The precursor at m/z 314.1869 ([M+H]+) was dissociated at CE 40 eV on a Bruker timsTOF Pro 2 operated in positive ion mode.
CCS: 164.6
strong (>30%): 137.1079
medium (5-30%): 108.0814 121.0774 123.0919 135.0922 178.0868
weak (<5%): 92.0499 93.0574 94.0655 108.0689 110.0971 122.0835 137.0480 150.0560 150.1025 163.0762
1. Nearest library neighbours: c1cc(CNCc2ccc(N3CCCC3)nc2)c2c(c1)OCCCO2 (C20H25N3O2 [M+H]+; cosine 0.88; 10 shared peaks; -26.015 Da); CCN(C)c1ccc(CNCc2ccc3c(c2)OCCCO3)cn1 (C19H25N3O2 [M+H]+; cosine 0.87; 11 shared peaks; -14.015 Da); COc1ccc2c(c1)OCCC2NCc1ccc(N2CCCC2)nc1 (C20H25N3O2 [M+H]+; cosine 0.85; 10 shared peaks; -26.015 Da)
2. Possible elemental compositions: C18H23N3O2 (+1.9 ppm), C15H27ClF3N (+3.9 ppm), C17H28ClNO2 (-3.9 ppm); 26 CHNOPSFCl formulas within 10 ppm
3. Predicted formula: C18H23N3O2
4. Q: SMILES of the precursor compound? CN(C)c1ccc(CNCc2cccc3c2OCCCO3)cn1
5. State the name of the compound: 5-({[(3,4-dihydro-2H-1,5-benzodioxepin-6-yl)methyl]amino}methyl)-N,N-dimethylpyridin-2-amine
